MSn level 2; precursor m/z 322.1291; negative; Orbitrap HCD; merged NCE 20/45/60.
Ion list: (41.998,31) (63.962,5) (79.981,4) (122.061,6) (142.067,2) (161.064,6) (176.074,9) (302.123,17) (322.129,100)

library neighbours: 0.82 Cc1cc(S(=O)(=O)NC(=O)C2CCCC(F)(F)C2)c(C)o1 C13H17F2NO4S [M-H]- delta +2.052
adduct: [M-H]-
formula: C14H23F2NO3S
fragments: 302.123 C14H21FNO3S-, 176.074 C7H14NO2S-, 161.064 C7H13O2S-, 122.061 C7H8NO-, 41.998 CNO-
rdbe: 3
smiles: O=C(NS(=O)(=O)CC1CCCCC1)C1CCCC1C(F)F
